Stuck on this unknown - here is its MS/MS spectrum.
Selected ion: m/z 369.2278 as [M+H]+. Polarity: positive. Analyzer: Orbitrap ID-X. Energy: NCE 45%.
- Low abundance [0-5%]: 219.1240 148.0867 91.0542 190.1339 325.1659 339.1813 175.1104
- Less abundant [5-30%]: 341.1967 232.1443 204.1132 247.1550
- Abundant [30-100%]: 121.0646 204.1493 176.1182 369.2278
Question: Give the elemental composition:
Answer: C21H28N4O2
Question: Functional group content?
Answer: amide, methoxy, aniline nitrogen, benzene ring, pyrimidine
Question: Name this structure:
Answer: 2-(DIETHYLAMINO)-N-[(3-METHOXYPHENYL)METHYL]-5,6,7,8-TETRAHYDROQUINAZOLINE-6-CARBOXAMIDE
Question: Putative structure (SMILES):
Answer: CCN(CC)c1ncc2c(n1)CCC(C(=O)NCc1cccc(OC)c1)C2
